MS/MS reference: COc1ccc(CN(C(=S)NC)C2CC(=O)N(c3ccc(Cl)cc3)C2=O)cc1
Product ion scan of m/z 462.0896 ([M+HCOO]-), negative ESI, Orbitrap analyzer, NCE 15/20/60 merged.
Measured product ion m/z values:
strong (>30%): 209.0752 [C10H13N2OS-] 416.0838 [C20H19ClN3O3S-]
medium (5-30%): 126.0108 141.0121 295.0187 305.0520
weak (<5%): 157.0069
